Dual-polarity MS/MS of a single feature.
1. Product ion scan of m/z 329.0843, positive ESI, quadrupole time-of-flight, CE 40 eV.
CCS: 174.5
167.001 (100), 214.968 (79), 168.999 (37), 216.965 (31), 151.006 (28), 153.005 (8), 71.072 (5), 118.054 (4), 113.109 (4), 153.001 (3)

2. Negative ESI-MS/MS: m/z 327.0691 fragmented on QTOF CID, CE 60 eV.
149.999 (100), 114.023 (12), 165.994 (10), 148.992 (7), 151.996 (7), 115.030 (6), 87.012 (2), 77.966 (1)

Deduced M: 328.0770 from 329.0843 as [M+H]+; 328.0764 from 327.0691 as [M-H]-.
formula: C13H17ClN4O2S
fragments: from the [M-H]- precursor, 149.999 C7H3ClN2-, 148.992 C7H2ClN2-, 115.030 C7H3N2-, 114.023 C7H2N2-
smiles: Clc1cnc2[nH]cc(S(=O)(=O)N3CC(CN(C)C)C3)c2c1
